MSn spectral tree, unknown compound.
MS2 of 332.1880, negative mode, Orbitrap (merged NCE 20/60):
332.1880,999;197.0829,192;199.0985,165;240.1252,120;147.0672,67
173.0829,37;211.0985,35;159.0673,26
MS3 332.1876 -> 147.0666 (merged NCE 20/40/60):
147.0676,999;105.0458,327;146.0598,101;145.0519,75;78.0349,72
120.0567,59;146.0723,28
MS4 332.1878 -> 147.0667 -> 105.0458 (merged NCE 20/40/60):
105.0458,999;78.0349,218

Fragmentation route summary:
C20H22N5- -(C13H15N)-> C7H7N4- -(CH2N2)-> C6H5N2-
ADDUCT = [M-H]-
FORMULA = C20H23N5
SMILES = Cc1cc2ncnc(N3CC4CN(Cc5ccccc5)CC4C3)c2[nH]1
